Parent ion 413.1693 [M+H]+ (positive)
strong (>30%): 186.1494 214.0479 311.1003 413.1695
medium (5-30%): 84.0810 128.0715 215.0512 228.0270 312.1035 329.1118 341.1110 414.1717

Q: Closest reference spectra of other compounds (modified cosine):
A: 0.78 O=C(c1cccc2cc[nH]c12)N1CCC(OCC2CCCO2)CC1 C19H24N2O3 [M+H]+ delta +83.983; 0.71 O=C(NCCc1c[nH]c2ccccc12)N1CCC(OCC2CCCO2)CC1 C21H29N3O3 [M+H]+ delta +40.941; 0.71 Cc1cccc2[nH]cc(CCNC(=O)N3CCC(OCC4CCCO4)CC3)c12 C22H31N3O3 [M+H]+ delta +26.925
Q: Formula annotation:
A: C20H23F3N2O4
Q: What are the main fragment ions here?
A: 341.1110 C16H16F3N2O3+; 329.1118 C15H16F3N2O3+; 311.1003 C15H14F3N2O2+; 228.0270 C10H5F3NO2+; 186.1494 C10H20NO2+; 128.0715 C6H10NO2+; 84.0810 C5H10N+
Q: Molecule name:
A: 2-[4-(oxan-4-yloxy)piperidine-1-carbonyl]-6-(trifluoromethoxy)-1H-indole
Q: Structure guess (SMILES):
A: O=C(c1cc2ccc(OC(F)(F)F)cc2[nH]1)N1CCC(OC2CCOCC2)CC1
Q: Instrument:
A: Bruker timsTOF Pro 2
Q: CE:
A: 20 eV
Q: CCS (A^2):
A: 199.8
